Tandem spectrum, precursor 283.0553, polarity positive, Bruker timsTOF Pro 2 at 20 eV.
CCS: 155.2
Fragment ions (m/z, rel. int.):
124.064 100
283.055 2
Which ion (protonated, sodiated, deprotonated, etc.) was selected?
[M+H]+
neutral_monoisotopic_mass:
282.0474
Give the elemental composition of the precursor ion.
C12H12FN2O3S+
Peak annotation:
124.064 C6H8N2O+
Which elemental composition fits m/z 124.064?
C6H8N2O+
Going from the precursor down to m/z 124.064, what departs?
C6H4FO2S
Provide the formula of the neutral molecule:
C12H11FN2O3S
What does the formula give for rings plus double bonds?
8
Anyone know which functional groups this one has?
sulfonamide, benzene ring, pyridine, aryl fluoride
Deduced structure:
Cn1cccc(NS(=O)(=O)c2ccc(F)cc2)c1=O
